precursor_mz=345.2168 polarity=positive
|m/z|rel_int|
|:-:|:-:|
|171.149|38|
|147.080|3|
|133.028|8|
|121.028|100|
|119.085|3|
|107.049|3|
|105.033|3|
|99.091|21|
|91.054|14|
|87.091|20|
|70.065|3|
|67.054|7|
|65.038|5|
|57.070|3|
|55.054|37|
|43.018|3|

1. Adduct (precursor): [M+H]+
2. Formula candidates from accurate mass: C10H26F2N8O3 (-0.2 ppm), C16H32F3O2P (+0.9 ppm), C20H28N2O3 (-1.4 ppm), C14H29N6O2P (+1.6 ppm), C13H25FN8O2 (+3.1 ppm); 15 CHNOPSFCl formulas within 5 ppm
3. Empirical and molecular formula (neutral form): C20H28N2O3
4. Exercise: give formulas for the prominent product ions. 171.149 C9H19N2O+, 133.028 C8H5O2+, 121.028 C7H5O2+, 99.091 C5H11N2+, 91.054 C7H7+, 87.091 C4H11N2+, 67.054 C5H7+, 55.054 C4H7+
5. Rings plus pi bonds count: 8
6. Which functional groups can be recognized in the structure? amide; tertiary amine; benzene ring; piperazine
7. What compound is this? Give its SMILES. O=C(c1ccccc1OCC1CC1)N1CCN(C2CCOCC2)CC1
8. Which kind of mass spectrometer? Orbitrap ID-X
9. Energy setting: NCE 60%
